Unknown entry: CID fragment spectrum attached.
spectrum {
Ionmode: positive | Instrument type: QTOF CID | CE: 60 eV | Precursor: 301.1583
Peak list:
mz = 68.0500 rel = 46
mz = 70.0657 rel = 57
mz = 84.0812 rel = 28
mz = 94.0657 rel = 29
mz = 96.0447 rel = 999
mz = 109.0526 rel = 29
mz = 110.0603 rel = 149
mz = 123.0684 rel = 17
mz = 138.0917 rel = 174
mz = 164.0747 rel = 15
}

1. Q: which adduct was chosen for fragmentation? [M+H]+
2. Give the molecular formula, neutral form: C14H24N2O3S
3. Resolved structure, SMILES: CCCc1nc(C)c(CN2CCC(CS(C)(=O)=O)C2)o1
